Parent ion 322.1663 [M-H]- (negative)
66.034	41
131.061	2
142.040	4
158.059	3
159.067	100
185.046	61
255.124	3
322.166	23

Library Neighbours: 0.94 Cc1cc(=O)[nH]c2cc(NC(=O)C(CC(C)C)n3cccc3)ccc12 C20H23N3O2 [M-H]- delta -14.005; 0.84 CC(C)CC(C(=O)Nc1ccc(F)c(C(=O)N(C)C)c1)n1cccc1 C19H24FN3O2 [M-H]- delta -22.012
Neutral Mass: 323.1746
Candidate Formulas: C10H25N7O3S (-1.2 ppm), C18H29NS2 (-1.7 ppm), C14H26FNO6 (-2.6 ppm), C18H21N5O (-3.2 ppm), C10H23ClFN9 (-4.1 ppm); 11 CHNOPSFCl formulas within 5 ppm
Formula: C18H21N5O
Fragments: 185.046 C9H5N4O-, 159.067 C8H7N4-, 158.059 C8H6N4-, 142.040 C8H4N3-, 66.034 C4H4N-
Smiles: CC(C)CC(C(=O)Nc1cccc(-c2ncn[nH]2)c1)n1cccc1
Instrument: Orbitrap ID-X
Collision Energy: NCE 45
